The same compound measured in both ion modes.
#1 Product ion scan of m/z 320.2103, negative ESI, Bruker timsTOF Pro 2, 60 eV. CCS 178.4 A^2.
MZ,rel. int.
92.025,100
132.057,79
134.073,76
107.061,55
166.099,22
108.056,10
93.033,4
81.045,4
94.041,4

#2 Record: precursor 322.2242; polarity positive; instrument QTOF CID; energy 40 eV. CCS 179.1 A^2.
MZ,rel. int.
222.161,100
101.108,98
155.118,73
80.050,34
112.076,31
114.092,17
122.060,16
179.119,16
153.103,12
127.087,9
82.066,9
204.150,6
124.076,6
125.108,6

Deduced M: 321.2176 from 320.2103 as [M-H]-, 321.2169 from 322.2242 as [M+H]+.
Which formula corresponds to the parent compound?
C16H27N5O2
Which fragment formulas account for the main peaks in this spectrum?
from the [M-H]- precursor, 166.099 C8H12N3O-; 134.073 C7H8N3-; 132.057 C7H6N3-; 107.061 C6H7N2-; 92.025 C4H2N3-
SMILES:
COC1CC(c2ncc[nH]2)N(CCC(=O)N2CCN(C)CC2)C1
Q: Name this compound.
3-[(4R)-2-(1H-imidazol-2-yl)-4-methoxypyrrolidin-1-yl]-1-(4-methylpiperazin-1-yl)propan-1-one
